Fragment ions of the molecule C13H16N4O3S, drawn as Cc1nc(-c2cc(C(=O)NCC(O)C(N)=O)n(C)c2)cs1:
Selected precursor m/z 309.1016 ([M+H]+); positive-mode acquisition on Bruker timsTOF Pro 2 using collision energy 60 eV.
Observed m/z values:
strong (>30%): 94.0655 136.0220 162.0257 [C8H6N2S+]
medium (5-30%): 92.0500 [C6H6N+] 94.9953 104.0499 109.0112 138.0377
